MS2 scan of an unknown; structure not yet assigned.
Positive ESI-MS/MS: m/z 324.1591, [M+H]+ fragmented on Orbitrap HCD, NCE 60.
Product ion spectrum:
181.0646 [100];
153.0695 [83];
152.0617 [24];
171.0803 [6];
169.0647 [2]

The [M+H]+ assignment implies a neutral mass of 324.1591 - 1.0073 = 323.1518 Da.
How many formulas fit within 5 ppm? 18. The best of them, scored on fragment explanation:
C10H19F2N7O3 +0.2 ppm, 89%
C20H21NO3 -1.0 ppm, 100%
C11H23FN5O3P -1.3 ppm, 89%
C14H22N5O2P +2.2 ppm, 53%
C13H21N7OS -3.1 ppm, 53%
With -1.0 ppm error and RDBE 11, C20H21NO3 fits the fragments better than the alternatives.
Fragment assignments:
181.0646 C13H9O+, loss of C7H13NO2
153.0695 C12H9+, loss of C8H13NO3
152.0617 C12H8+, loss of C8H14NO3
For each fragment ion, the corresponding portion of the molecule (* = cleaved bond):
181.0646 *C(=O)c1ccc(-c2ccccc2)cc1
153.0695 *c1ccc(-c2ccccc2)cc1
152.0617 *c1ccc(-c2ccccc2)cc1
Our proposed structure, CCOC(=O)C1CCCN1C(=O)c1ccc(-c2ccccc2)cc1, matches the formula C20H21NO3.
